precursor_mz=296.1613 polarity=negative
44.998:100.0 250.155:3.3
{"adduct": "[M+HCOO]-", "candidate_formulas": "C13H21N3O2 (-1.1 ppm), C8H22ClN7 (+2.3 ppm)", "formula": "C13H21N3O2", "neutral_losses": "CH2O2 (formic acid from the adduct) to 250.155", "rdbe": "5", "groups": "amide, alcohol, pyrazole", "smiles": "Cn1cc(C(=O)NCC2(O)CCCCCC2)cn1", "instrument": "Orbitrap ID-X", "collision_energy": "NCE 20%"}
